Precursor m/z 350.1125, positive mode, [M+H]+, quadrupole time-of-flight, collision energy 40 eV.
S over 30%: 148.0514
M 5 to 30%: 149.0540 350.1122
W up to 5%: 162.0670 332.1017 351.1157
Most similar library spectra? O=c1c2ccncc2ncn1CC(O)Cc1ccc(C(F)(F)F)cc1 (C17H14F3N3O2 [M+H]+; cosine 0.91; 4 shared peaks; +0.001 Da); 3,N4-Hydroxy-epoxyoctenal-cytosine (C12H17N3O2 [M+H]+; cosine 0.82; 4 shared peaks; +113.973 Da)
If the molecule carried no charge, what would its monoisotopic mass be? 349.1038
Suggest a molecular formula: C17H14F3N3O2
Proposed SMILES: O=c1c2ccncc2ncn1CC(O)Cc1ccccc1C(F)(F)F
